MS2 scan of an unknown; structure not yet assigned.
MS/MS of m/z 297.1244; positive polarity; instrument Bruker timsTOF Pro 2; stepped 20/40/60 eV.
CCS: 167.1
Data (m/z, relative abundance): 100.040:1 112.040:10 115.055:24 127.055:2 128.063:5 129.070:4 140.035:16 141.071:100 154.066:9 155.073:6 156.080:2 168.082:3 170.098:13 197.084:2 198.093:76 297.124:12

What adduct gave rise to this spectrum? [M+H]+
Best-fit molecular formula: C17H16N2O3
Write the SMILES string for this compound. Cc1cc(OCC(=O)N(C)c2cccc3ccccc23)no1
Structure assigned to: N-methyl-2-[(5-methyl-1,2-oxazol-3-yl)oxy]-N-(naphthalen-1-yl)acetamide
